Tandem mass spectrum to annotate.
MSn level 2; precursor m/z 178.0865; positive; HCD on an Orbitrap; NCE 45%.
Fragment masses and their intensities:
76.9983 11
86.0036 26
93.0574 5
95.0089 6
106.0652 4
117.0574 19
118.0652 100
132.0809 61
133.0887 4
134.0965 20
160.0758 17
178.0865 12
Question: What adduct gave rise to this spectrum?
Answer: [M+H]+
Question: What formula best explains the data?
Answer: C10H11NO2
Question: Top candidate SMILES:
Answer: Cc1ccncc1C1CC1C(=O)O
